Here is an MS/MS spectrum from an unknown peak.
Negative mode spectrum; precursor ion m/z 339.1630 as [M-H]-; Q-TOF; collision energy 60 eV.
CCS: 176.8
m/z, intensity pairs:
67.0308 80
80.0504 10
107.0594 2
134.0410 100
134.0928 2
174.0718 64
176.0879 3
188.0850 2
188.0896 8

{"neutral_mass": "340.1699", "precursor_ion": "C19H20FN4O-", "fragments": "174.0718 C11H9FN-; 134.0410 C8H5FN-; 80.0504 C5H6N-", "formula": "C19H21FN4O", "rdbe": "11", "groups": "amide, benzene ring, indole, pyrazole, aryl fluoride", "smiles": "c12cc(F)ccc1c(C(C)(C)CNC(=O)c1ccnn1C1CC1)c[nH]2"}
